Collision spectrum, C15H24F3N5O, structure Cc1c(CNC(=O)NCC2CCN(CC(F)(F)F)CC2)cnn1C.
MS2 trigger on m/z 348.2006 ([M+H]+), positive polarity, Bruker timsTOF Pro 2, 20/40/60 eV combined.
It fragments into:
#Mass|Int.|Annotation
97.0767|0.78|C5H9N2+
109.0767|1.00|
126.0535|0.03|C4H7F3N+
126.1034|0.03|C6H12N3+
180.1006|0.10|C8H13F3N+
223.1062|0.23|C9H14F3N2O+
252.1330|0.04|C10H17F3N3O+
348.2011|0.03|C15H25F3N5O+
